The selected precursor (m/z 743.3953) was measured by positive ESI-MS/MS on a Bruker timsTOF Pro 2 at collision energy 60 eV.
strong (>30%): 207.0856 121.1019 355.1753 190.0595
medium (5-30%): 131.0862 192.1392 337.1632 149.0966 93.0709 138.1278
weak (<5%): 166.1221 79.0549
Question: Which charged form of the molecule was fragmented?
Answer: [2M+H]+
Question: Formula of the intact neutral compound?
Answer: C17H24F3N5O
Question: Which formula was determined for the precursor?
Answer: C34H49F6N10O2+
Question: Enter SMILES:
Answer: NC1C2CCCC1CC(C(=O)NCCNc1nccc(C(F)(F)F)n1)C2
